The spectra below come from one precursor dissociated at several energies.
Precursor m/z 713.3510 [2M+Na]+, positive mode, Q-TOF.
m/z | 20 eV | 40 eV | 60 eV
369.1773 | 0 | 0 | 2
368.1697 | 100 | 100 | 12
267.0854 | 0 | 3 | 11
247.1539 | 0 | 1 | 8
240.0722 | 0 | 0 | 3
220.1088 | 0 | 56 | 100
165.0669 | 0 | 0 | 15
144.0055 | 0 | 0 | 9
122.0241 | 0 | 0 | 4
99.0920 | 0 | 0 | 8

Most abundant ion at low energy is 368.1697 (C17H23N5NaO3+); at high energy it is 220.1088 (C11H14N3O2+).
Q: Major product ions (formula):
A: 368.1697 C17H23N5NaO3+, 220.1088 C11H14N3O2+
Q: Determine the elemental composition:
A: C17H23N5O3
Q: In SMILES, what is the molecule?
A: CC(C)(C)c1nc(CN2CCN(C(=O)c3cccnc3O)CC2)no1
